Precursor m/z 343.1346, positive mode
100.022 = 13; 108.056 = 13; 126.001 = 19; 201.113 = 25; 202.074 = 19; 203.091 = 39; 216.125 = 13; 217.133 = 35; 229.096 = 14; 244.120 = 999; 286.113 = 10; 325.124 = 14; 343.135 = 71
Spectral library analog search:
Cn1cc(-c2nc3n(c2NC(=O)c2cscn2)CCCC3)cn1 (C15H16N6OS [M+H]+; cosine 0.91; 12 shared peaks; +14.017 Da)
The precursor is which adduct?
[M+H]+
Candidate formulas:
C12H21ClF2N4O3 (+0.9 ppm), C16H18N6OS (+3.0 ppm), C13H22N6OS2 (-6.8 ppm), C14H24ClFO6 (+8.1 ppm); 73 CHNOPSFCl formulas within 10 ppm
Anyone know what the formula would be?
C16H18N6OS
What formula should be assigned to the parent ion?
C16H19N6OS+
Formula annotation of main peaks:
244.120 C12H14N5O+
Structure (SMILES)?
c1(-c2nc3n(c2NC(=O)c2cc(C)sn2)CCCC3)cnn(C)c1
Instrument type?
Bruker timsTOF Pro 2
Energy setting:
40 eV
CCS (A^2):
185.1
